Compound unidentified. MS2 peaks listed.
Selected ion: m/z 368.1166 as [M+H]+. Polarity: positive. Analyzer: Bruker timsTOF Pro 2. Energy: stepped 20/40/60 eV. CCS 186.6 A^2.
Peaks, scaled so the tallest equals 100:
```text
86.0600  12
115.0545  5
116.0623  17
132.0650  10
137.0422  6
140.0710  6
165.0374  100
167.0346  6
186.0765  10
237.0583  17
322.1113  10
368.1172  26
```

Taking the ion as [M+H]+, the neutral mass is 368.1166 - 1.0073 = 367.1093 Da.
My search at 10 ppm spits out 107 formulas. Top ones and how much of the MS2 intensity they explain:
C10H21N7O4S2 -0.9 ppm, 84%
C17H21NO6S +1.0 ppm, 95%
C15H23F2NO3S2 +1.6 ppm, 90%
C12H22ClN5O4S +3.3 ppm, 84%
C11H22N5O5PS +3.8 ppm, 95%
Fragment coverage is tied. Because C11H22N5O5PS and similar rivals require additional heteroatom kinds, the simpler C17H21NO6S is chosen (+1.0 ppm; RDBE 8).
Key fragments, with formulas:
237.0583 C12H13O3S+, loss of C5H9NO3
165.0374 C9H9OS+, loss of C8H13NO5
132.0650 C5H10NO3+, loss of C12H12O3S
116.0623 C9H8+, loss of C8H14NO6S
86.0600 C4H8NO+, loss of C13H14O5S
Matched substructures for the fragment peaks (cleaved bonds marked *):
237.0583 *C(=O)CCS(=O)(=O)c1ccc2c(c1)CCC2
132.0650 *N1CCOC(C(=O)O)C1
116.0623 *c1ccc2c(c1)CCC2
86.0600 *C1CN(*)CCO1
Formula C17H21NO6S - structure C1C(C(=O)O)OCCN1C(=O)CCS(=O)(=O)c1ccc2c(c1)CCC2.
